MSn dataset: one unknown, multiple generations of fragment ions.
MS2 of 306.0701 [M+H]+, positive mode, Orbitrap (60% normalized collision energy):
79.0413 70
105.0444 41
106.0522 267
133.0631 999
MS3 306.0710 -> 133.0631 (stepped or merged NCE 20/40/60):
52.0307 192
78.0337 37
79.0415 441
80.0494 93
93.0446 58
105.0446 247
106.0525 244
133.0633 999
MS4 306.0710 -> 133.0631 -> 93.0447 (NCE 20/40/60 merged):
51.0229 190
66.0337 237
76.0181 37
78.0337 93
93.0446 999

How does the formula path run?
C14H13FN3O2S+ -(C7H6FO2S)-> C7H7N3+ -(C2H2N)-> C5H5N2+
1. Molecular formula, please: C14H12FN3O2S
2. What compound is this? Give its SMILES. Cc1cc(F)ccc1S(=O)(=O)Nc1ccn2nccc2c1
